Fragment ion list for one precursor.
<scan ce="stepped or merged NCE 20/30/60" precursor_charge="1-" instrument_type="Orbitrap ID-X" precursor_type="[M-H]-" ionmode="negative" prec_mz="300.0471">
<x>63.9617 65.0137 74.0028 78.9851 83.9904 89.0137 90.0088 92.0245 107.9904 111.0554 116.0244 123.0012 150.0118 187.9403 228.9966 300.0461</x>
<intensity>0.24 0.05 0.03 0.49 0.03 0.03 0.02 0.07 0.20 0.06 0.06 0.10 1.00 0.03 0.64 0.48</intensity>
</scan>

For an [M-H]- ion, the uncharged species has mass 300.0471 + 1.0073 = 301.0544 Da.
Got 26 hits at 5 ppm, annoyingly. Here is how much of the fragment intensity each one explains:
C10H17ClFNO4S -2.4 ppm, 79%
C11H15N3O3S2 -3.7 ppm, 99%
C11H12FN3O4S +3.7 ppm, 78%
C9H9F2N7OS -4.5 ppm, 75%
C10H17ClFNO4S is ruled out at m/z 107.9904, a fragment that C11H15N3O3S2 explains as C5H2NS-.
Chosen: C11H15N3O3S2. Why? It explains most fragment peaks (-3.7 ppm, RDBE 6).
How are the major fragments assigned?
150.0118 C6H4N3S-, loss of C5H10O3S
111.0554 C5H7N2O-, loss of C6H7NO2S2
107.9904 C5H2NS-, loss of C6H12N2O3S
78.9851 CH3O2S-, loss of C10H11N3OS
65.0137 C3HN2-, loss of C8H13NO3S2
63.9617 O2S-, loss of C11H14N3OS
Structural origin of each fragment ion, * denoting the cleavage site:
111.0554 *c1nnc(C(C)C)o1
107.9904 *Nc1cc(*)sc1C
78.9851 *S(C)(=O)=O
Which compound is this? N-{2-METHYL-5-[5-(PROPAN-2-YL)-1,3,4-OXADIAZOL-2-YL]THIOPHEN-3-YL}METHANESULFONAMIDE, C11H15N3O3S2, SMILES Cc1sc(-c2nnc(C(C)C)o2)cc1NS(C)(=O)=O.
